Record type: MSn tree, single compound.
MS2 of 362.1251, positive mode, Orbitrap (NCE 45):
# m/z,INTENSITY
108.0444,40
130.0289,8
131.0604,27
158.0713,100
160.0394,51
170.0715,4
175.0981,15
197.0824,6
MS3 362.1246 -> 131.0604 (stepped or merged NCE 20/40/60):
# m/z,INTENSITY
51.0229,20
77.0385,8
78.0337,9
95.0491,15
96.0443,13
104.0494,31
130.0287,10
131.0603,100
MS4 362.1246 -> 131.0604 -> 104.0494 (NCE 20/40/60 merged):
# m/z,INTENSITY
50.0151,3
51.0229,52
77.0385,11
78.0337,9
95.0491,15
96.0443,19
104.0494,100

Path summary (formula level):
C19H16N5O3+ -(C11H9N3O3)-> C8H7N2+ -(CHN)-> C7H6N+
1. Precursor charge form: [M+H]+
2. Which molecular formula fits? C19H15N5O3
3. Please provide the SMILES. O=C(CN1C(=O)c2ccccc2C1=O)NCc1cccnc1-n1ccnc1
